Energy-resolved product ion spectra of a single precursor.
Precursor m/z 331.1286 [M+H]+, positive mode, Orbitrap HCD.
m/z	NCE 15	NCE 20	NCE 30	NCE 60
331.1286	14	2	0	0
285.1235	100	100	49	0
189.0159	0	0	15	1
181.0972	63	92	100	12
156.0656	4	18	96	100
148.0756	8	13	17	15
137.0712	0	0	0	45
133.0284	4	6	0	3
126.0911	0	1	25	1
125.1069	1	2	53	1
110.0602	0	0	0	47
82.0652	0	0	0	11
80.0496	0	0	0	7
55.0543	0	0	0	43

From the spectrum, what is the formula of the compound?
C17H18N2O5
Canonical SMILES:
CCCc1nc(C(=O)N2CCOc3ccccc3C2C(=O)O)co1
